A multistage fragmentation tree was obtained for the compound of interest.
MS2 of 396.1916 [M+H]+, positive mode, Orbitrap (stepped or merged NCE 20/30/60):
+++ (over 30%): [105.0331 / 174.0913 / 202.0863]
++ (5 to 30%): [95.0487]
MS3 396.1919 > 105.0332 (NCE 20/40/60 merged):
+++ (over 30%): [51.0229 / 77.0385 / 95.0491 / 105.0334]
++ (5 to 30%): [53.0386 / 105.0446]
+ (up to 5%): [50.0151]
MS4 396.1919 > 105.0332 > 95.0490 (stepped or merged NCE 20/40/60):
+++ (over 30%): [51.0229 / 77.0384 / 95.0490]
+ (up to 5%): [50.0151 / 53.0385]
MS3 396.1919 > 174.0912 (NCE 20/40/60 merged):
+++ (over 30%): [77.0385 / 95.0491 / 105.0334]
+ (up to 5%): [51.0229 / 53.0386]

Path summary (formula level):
C22H26N3O4+ -(C15H21N3O3)-> C7H5O+
C22H26N3O4+ -(C11H14N2O3)-> C11H12NO+
- Formula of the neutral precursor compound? C22H25N3O4
- Which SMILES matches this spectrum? O=C(NC1CCN(C(=O)c2ccoc2)CC1)C1CCCN1C(=O)c1ccccc1
